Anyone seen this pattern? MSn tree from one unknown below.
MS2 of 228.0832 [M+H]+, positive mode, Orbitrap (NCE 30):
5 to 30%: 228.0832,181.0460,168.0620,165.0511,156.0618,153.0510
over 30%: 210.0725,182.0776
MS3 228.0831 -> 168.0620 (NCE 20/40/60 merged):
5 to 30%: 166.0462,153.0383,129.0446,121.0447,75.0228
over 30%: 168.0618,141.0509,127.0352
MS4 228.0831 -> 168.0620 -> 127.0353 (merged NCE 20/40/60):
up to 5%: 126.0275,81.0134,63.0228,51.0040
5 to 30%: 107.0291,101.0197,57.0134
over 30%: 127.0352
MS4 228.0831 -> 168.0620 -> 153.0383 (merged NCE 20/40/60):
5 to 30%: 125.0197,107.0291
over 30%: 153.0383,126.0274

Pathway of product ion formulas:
C11H12F2NO2+ -(C2H4O2)-> C9H8F2N+ -(C2H3N)-> C7H5F2+
C11H12F2NO2+ -(C2H4O2)-> C9H8F2N+ -(CH3)-> C8H5F2N+
From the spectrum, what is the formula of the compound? C11H11F2NO2
SMILES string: O=C(O)C1CNCC1c1ccc(F)cc1F
State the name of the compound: (3S,4R)-4-(2,4-DIFLUOROPHENYL)PYRROLIDINE-3-CARBOXYLIC ACID
